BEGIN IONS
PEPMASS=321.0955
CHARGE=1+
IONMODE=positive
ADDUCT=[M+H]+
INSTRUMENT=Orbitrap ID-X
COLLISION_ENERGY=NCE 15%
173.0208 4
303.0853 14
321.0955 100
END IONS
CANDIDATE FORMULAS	C9H13FN6O6 (+0.5 ppm), C15H11F3N4O (-0.9 ppm), C7H15F3N6O3S (+1.2 ppm), C14H15F3O5 (+3.3 ppm); 39 CHNOPSFCl formulas within 5 ppm
FORMULA	C15H11F3N4O
PRECURSOR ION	C15H12F3N4O+
FRAGMENTS	303.0853 C15H10F3N4+; 173.0208 C8H4F3O+
NAME	N-{2-METHYL-[1,2,4]TRIAZOLO[1,5-A]PYRIDIN-8-YL}-3-(TRIFLUOROMETHYL)BENZAMIDE
SMILES	Cc1nc2c(NC(=O)c3cccc(C(F)(F)F)c3)cccn2n1
